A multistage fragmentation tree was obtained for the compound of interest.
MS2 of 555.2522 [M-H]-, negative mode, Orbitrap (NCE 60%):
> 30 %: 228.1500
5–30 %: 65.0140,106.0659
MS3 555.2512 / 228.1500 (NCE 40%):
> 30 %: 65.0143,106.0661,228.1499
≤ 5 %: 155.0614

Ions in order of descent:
C31H32FN6O3-, minus C17H14FN3O3 gives C14H18N3-
formula	C31H33FN6O3
smiles	Cc1ccc(-n2nc(C(C)(C)C)cc2NC(=O)NCc2cc(F)ccc2Oc2ccc3c(cnn3CCO)c2)cc1
name	Pexmetinib
